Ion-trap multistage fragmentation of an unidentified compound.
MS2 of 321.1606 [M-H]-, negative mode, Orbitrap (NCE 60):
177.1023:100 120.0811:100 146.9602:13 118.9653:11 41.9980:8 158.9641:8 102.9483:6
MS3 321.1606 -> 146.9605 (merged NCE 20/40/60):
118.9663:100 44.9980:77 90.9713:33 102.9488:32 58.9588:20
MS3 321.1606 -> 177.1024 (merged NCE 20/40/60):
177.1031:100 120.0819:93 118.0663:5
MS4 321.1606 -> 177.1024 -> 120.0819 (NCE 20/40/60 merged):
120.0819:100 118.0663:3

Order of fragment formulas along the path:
C20H21N2O2- -(C10H8O)-> C10H13N2O- -(C2H3NO)-> C8H10N-
{"formula": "C20H22N2O2", "smiles": "c1c(NC(=O)CN2CC(c3ccccc3)CC2=O)ccc(C)c1C", "name": "N-(3,4-dimethylphenyl)-2-(2-oxo-4-phenyl-1-pyrrolidinyl)acetamide"}
